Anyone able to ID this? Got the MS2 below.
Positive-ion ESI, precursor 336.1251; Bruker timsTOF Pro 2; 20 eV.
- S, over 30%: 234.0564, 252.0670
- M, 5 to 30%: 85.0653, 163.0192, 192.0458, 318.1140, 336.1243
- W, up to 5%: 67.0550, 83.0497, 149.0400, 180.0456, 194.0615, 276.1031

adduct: [M+H]+
formula: C17H18FNO5
smiles: c1c(C(=O)N(CCC(=O)O)C2CCOCC2)oc2ccc(F)cc12
